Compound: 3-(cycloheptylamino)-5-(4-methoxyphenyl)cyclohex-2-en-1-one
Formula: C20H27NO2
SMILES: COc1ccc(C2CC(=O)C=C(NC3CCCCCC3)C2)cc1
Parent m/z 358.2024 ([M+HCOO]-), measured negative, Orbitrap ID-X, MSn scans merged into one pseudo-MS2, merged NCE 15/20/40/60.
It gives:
{"ms2": [[44.9976, 100], [172.0766, 4], [175.0765, 3], [200.0716, 5], [216.1027, 10], [268.1703, 10], [296.1654, 9], [312.1966, 72]]}
